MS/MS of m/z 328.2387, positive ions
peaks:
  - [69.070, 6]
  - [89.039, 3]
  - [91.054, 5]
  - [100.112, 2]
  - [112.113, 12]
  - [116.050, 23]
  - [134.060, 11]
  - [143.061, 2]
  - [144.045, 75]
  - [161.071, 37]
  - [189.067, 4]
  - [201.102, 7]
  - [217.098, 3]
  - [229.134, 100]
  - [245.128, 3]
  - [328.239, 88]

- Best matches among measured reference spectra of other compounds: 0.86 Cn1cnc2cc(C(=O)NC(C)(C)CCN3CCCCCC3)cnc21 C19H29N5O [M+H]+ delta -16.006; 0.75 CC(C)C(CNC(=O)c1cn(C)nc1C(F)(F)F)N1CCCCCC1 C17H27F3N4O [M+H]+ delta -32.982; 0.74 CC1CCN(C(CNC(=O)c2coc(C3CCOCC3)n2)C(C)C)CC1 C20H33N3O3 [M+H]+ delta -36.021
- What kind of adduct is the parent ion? [M+H]+
- Anyone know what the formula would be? C20H29N3O
- Any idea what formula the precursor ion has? C20H30N3O+
- Which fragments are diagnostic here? 91.054 = benzyl/tropylium
- What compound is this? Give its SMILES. CC(C)(CCN1CCCCCC1)NC(=O)c1cccc(CC#N)c1
- Name: N-[4-(azepan-1-yl)-2-methylbutan-2-yl]-3-(cyanomethyl)benzamide
- Instrument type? Bruker timsTOF Pro 2
- Energy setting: 20/40/60 eV combined
- CCS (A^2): 181.3
